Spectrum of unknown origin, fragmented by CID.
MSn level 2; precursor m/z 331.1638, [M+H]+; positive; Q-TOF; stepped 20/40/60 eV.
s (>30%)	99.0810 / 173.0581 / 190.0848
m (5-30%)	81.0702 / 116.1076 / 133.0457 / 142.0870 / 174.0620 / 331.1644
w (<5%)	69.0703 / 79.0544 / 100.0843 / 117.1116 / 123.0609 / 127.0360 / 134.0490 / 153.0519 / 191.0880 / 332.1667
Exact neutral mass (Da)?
330.1555
Which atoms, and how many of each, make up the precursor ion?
C16H22F3N2O2+
Assign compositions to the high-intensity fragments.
190.0848 C9H11F3N+, 173.0581 C9H8F3+, 142.0870 C7H12NO2+, 116.1076 C6H14NO+, 99.0810 C6H11O+
Formula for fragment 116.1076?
C6H14NO+
Assign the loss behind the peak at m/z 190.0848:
C7H11NO2
Elemental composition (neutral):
C16H21F3N2O2
Index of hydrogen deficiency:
6
Groups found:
urea, benzene ring, trifluoromethyl
Structure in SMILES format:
Cc1cc(C(F)(F)F)ccc1CNC(=O)NCC1CCOCC1
